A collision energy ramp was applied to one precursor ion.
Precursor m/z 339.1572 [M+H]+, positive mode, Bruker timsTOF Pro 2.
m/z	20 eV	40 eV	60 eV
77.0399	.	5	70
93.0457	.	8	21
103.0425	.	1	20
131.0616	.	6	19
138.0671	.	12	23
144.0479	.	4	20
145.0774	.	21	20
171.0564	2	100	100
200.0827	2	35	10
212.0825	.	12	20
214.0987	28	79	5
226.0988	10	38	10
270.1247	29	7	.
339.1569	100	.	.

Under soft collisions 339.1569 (C17H19N6O2+) leads; under hard collisions 171.0564 (C10H7N2O+) leads.
fragments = 270.1247 C15H16N3O2+; 226.0988 C13H12N3O+; 214.0987 C12H12N3O+; 212.0825 C12H10N3O+; 200.0827 C11H10N3O+; 171.0564 C10H7N2O+; 145.0774 C9H9N2+; 138.0671 C6H8N3O+
formula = C17H18N6O2
smiles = c1ccc(Oc2ccnc(N3CCOC(Cn4ccnn4)C3)n2)cc1
name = 4-(4-phenoxypyrimidin-2-yl)-2-[(1H-1,2,3-triazol-1-yl)methyl]morpholine
